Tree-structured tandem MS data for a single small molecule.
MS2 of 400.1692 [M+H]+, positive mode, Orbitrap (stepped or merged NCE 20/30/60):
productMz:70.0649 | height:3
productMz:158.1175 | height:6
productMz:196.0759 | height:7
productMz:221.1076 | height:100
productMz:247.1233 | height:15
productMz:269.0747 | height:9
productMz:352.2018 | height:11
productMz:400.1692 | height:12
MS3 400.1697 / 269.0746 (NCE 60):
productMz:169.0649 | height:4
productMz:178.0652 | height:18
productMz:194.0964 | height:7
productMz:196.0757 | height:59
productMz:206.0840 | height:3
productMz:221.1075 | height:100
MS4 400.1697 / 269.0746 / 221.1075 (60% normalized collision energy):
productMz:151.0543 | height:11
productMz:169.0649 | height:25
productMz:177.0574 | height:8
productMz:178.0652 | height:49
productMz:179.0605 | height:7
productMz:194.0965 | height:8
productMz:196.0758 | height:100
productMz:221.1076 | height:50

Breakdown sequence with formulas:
C21H26N3O3S+, minus C6H13NO2 gives C15H13N2OS+, minus OS gives C15H13N2+
1. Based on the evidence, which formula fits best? C21H25N3O3S
2. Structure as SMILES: [O-][S+]1c2ccccc2N=C(N2CCN(CCOCCO)CC2)c2ccccc21
3. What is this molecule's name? Quetiapine Sulfoxide
